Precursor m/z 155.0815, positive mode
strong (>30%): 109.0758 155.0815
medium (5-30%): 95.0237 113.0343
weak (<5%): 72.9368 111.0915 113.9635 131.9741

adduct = [M+H]+
neutral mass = 154.0742
candidate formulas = C7H10N2O2 (0.0 ppm)
formula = C7H10N2O2
groups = carboxylic acid; pyrazole
smiles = Cc1nn(C)cc1CC(=O)O
instrument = Orbitrap ID-X
collision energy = 20% (normalized)
